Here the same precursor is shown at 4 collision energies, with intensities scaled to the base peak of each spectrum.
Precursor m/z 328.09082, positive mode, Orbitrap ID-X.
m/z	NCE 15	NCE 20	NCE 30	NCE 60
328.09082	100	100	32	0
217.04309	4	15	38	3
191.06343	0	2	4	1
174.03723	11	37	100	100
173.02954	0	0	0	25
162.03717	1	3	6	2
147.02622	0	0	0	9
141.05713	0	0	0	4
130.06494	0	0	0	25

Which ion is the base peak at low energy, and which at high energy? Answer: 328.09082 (C17H15FN3OS+) and 174.03723 (C10H8NS+), respectively.
ADDUCT	[M+H]+
FRAGMENTS	217.04309 C11H9N2OS+; 174.03723 C10H8NS+; 173.02954 C10H7NS+
FORMULA	C17H14FN3OS
SMILES	O=C(NCc1cccnc1-c1cccs1)Nc1ccccc1F
